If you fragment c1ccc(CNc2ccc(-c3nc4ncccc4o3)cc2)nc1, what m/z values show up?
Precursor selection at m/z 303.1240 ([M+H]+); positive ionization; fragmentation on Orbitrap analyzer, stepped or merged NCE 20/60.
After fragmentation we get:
# BIG PEAKS (above 30% of base peak)
211.0741 [C12H9N3O+] 303.1239 [C18H15N4O+]
# MID-SIZE PEAKS (5-30%)
184.0632 224.0820 [C13H10N3O+]
# SMALL PEAKS (below 5%)
93.0572 [C6H7N+] 110.0599 118.0524 197.0709 [C12H9N2O+]
